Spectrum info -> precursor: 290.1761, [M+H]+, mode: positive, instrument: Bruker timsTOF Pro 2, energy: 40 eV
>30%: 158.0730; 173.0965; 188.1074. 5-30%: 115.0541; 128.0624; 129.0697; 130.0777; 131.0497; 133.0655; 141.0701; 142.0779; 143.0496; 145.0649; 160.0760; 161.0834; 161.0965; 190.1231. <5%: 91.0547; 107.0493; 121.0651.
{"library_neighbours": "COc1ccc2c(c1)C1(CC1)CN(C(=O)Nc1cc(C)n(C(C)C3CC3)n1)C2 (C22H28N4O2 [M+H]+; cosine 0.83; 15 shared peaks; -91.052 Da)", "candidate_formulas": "C17H23NO3 (+3.6 ppm), C15H25F2NS (+4.3 ppm), C11H24N5O2P (+7.1 ppm); 12 CHNOPSFCl formulas within 10 ppm", "formula": "C17H23NO3", "precursor_ion": "C17H24NO3+", "fragments": "188.1074 C12H14NO+; 173.0965 C12H13O+; 158.0730 C11H10O+", "smiles": "COc1ccc2c(c1)C1(CC1)CN(C(=O)CC(C)OC)C2"}
